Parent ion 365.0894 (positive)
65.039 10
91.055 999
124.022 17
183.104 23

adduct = [M+H]+
formula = C19H16N4S2
fragments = 91.055 C7H7+
smiles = c1ccc(Cn2c(SCc3ccncc3)nnc2-c2cccs2)cc1
name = 4-({[4-benzyl-5-(thiophen-2-yl)-4H-1,2,4-triazol-3-yl]sulfanyl}methyl)pyridine
instrument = Bruker timsTOF Pro 2
collision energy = 40 eV
ccs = 183.0
